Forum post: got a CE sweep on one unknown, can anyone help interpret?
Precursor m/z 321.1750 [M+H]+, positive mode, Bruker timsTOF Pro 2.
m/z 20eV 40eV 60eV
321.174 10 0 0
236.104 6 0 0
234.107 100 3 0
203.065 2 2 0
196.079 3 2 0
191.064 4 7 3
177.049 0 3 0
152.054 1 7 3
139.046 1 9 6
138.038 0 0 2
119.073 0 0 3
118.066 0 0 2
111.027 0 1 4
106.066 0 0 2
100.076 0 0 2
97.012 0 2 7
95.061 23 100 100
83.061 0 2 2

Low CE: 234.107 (C12H16N3S+) most intense. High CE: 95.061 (C5H7N2+) most intense.
Key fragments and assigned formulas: 234.107 C12H16N3S+, 95.061 C5H7N2+
Provide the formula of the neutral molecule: C16H24N4OS
SMILES: CN(Cc1nccn1C)CC(c1cccs1)N1CCOCC1
What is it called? methyl[(1-methyl-1H-imidazol-2-yl)methyl][2-(morpholin-4-yl)-2-(thiophen-2-yl)ethyl]amine
